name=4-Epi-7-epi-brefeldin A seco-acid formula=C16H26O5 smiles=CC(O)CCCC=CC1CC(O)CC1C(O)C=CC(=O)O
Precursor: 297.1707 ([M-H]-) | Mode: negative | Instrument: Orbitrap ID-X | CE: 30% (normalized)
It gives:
297.1692|100% <C16H25O5-> / 235.1696|90% <C15H23O2-> / 195.1387|14% <C12H19O2-> / 179.1440|98% <C12H19O-> / 139.0765|21% <C8H11O2-> / 113.0608|25% <C6H9O2-> /
101.0245|25% <C4H5O3-> / 95.0502|22% <C6H7O-> / 83.0502|86% <C5H7O-> / 81.0346|17% <C5H5O-> / 57.0345|37% <C3H5O-> / 43.0188|20% <C2H3O->
